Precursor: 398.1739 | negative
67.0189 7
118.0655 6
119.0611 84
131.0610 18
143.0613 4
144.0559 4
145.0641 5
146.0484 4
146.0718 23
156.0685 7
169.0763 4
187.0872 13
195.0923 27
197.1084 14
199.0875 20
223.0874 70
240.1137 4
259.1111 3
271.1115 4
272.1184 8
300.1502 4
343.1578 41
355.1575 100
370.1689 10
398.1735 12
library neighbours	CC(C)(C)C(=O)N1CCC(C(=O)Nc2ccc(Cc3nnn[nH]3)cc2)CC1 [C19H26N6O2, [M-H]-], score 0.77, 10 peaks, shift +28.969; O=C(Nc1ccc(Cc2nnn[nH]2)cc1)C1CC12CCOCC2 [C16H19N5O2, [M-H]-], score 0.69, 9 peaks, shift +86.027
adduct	[M-H]-
neutral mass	399.1808
candidate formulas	C22H21N7O (+1.0 ppm), C14H25N9O3S (+2.7 ppm), C16H34NO6PS (-8.2 ppm); 86 CHNOPSFCl formulas within 10 ppm
formula	C22H21N7O
smiles	O=C(Nc1ccc(Cc2nnn[nH]2)cc1)C1CCn2c(cnc2-c2ccccc2)C1
name	3-phenyl-N-{4-[(1H-1,2,3,4-tetrazol-5-yl)methyl]phenyl}-5H,6H,7H,8H-imidazo[1,5-a]pyridine-7-carboxamide
instrument	Bruker timsTOF Pro 2
collision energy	40 eV
ccs	195.7
